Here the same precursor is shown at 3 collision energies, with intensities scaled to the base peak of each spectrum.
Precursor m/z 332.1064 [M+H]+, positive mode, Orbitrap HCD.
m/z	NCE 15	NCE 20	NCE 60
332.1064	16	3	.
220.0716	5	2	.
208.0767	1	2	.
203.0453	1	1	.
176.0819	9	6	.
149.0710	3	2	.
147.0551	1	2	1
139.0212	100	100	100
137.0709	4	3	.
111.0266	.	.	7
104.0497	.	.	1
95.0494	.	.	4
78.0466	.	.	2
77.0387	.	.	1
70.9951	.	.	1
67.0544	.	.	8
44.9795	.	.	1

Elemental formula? C16H17N3O3S
What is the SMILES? Cc1cc(C)c(C(=O)N2CC3CC2C3c2ocnc2C(N)=O)s1
